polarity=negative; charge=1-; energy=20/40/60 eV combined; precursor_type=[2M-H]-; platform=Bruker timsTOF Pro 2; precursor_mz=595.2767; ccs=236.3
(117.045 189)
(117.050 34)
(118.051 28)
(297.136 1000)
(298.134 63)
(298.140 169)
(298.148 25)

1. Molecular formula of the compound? C16H18N4O2
2. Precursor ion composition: C32H35N8O4-
3. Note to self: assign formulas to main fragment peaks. 297.136 C16H17N4O2-; 117.045 C7H5N2-
4. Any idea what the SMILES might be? O=C1CCC(NC(=O)c2cc3cccnc3[nH]2)C(C2CC2)N1
